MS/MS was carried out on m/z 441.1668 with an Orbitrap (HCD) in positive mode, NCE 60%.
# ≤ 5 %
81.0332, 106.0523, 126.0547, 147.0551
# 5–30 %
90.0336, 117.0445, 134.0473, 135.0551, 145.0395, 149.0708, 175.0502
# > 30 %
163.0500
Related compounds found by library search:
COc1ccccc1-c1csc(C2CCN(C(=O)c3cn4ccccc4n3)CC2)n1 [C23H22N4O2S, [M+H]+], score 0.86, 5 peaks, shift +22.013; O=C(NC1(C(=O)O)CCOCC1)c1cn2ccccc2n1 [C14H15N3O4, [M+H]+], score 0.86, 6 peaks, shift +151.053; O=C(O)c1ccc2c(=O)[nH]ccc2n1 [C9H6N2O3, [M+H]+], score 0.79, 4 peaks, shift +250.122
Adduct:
[M+H]+
Neutral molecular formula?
C24H20N6O3
Peak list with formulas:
175.0502 C9H7N2O2+, 163.0500 C8H7N2O2+, 135.0551 C7H7N2O+
Anyone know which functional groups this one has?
amide; methoxy; benzene ring; pyridine; imidazole; pyrazole
In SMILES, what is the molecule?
COc1ccn2c(C(=O)Nc3ccc(NC(=O)c4cc5ccccn5n4)cc3C)cnc2c1
